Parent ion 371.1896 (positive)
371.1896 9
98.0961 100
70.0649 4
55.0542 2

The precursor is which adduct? [M+H]+
Possible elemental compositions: C12H30N6O3S2 (+0.7 ppm), C20H26N4OS (-1.1 ppm), C16H29ClF2N2O3 (-3.1 ppm), C20H23FN4O2 (+4.9 ppm); 31 CHNOPSFCl formulas within 5 ppm
Chemical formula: C20H26N4OS
Identified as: 1-(1-METHYLPIPERIDIN-4-YL)-4-[6-(THIOPHEN-2-YL)PYRIDINE-3-CARBONYL]PIPERAZINE
Putative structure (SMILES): CN1CCC(N2CCN(C(=O)c3ccc(-c4cccs4)nc3)CC2)CC1
Instrument: Orbitrap ID-X
CE: 30% (normalized)
